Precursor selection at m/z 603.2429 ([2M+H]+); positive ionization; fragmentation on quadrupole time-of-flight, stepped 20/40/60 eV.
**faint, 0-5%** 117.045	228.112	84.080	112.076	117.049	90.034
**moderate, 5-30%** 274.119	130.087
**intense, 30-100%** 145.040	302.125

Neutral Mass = 301.1175
Formula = C14H15N5O3
Precursor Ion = C28H31N10O6+
Fragments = 302.125 C14H16N5O3+; 130.087 C6H12NO2+
Groups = carboxylic acid; amide; benzene ring; pyrrolidine
Smiles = CC1(C(=O)O)CCN(C(=O)c2ccc(-n3cnnn3)cc2)C1
